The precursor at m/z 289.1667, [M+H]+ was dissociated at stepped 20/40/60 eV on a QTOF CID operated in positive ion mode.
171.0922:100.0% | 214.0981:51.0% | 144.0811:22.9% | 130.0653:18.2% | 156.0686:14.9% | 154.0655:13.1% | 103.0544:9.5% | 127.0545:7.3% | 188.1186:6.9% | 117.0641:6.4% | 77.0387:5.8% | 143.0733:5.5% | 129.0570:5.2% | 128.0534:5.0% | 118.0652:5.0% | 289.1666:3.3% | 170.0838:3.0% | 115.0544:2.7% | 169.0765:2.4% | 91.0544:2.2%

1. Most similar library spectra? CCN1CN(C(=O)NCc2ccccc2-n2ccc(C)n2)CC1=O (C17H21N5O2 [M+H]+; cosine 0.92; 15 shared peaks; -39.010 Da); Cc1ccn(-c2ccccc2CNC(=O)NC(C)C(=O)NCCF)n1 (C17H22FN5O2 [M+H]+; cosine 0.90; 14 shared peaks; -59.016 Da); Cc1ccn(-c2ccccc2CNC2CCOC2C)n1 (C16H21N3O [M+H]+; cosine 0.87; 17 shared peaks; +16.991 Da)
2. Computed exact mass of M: 288.1586
3. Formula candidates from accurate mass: C15H20N4O2 (+2.8 ppm), C15H28OS2 (+4.4 ppm), C9H22F2N4O4 (-5.2 ppm), C10H21ClN8 (+5.7 ppm), C10H18F2N8 (-9.8 ppm); 16 CHNOPSFCl formulas within 10 ppm
4. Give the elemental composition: C15H20N4O2
5. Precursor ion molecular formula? C15H21N4O2+
6. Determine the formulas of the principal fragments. 214.0981 C12H12N3O+, 188.1186 C11H14N3+, 171.0922 C11H11N2+, 156.0686 C10H8N2+, 154.0655 C11H8N+, 118.0652 C8H8N+, 117.0641 C4H9N2O2+, 77.0387 C6H5+
7. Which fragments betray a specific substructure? 91.0544 = benzyl/tropylium, 77.0387 = phenyl
8. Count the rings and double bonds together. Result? 8
9. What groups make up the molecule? alcohol; urea; benzene ring; pyrazole
10. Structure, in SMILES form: Cc1ccn(-c2ccccc2CNC(=O)NCC(C)O)n1
